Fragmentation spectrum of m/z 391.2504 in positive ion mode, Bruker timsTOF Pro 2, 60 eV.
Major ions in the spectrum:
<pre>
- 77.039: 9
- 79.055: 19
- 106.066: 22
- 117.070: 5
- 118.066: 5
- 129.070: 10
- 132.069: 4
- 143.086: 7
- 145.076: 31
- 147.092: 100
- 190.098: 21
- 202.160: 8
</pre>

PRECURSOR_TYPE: [M+H]+. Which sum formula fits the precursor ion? C24H31N4O+. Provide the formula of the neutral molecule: C24H30N4O. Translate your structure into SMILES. Cc1ncc2c(n1)CCCC2NC(=O)N1CCC2(CCc3ccccc3C2)CC1.
